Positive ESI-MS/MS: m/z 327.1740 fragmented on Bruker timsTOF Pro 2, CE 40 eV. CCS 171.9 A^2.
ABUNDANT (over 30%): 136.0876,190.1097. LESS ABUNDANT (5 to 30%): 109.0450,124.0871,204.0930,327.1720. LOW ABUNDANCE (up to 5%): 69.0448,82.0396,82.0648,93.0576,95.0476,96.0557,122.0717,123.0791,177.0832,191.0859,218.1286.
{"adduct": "[M+H]+", "formula": "C17H19FN6", "smiles": "Fc1cccc(CNc2cnn(Cc3nnc4n3CCCC4)c2)c1"}
